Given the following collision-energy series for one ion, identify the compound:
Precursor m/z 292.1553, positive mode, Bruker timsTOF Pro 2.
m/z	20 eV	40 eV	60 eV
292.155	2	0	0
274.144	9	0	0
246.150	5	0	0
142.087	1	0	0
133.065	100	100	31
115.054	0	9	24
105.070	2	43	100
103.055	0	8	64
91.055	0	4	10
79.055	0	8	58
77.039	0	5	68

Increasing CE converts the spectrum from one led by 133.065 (C9H9O+) to one led by 105.070 (C8H9+).
Adduct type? [M+H]+. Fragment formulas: 133.065 C9H9O+; 115.054 C9H7+; 105.070 C8H9+; 103.055 C8H7+; 91.055 C7H7+; 79.055 C6H7+; 77.039 C6H5+. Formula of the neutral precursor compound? C16H21NO4. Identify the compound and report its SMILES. CCc1ccccc1C(=O)NCC1(C(=O)O)CCOCC1.
